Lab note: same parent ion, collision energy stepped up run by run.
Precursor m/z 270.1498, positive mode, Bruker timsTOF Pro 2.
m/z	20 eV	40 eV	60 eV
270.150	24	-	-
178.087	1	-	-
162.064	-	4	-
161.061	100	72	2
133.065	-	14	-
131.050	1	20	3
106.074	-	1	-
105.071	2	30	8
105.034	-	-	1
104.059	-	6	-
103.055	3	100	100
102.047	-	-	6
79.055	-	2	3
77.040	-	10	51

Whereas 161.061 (C10H9O2+) is the most intense fragment under gentle conditions, 103.055 (C8H7+) prevails under harsh ones.
ADDUCT: [M+H-NH3]+
FRAGMENTS: 161.061 C10H9O2+; 133.065 C9H9O+; 131.050 C9H7O+; 105.071 C8H9+; 103.055 C8H7+; 77.040 C6H5+
FORMULA: C17H22N2O2
NAME: N-{3-aminospiro[3.3]heptan-1-yl}-3,4-dihydro-1H-2-benzopyran-5-carboxamide
SMILES: NC1CC(NC(=O)c2cccc3c2CCOC3)C12CCC2
